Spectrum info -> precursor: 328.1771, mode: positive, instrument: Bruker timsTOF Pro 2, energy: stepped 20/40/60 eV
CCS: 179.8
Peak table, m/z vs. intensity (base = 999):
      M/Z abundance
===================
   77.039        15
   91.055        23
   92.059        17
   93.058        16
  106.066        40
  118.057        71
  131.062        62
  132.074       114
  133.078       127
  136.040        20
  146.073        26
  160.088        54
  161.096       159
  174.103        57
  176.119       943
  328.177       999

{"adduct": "[M+H]+", "neutral_mass": "327.1695", "precursor_ion": "C17H22N5O2+", "fragments": "176.119 C10H14N3+; 174.103 C10H12N3+; 160.088 C9H10N3+; 133.078 C8H9N2+; 131.062 C8H7N2+", "formula": "C17H21N5O2", "rdbe": "10", "groups": "amide, aniline nitrogen, pyrrolidine", "smiles": "N(C)(C)c1ccc(C2CCCN2C(=O)c2ncoc2C2CC2)nn1"}
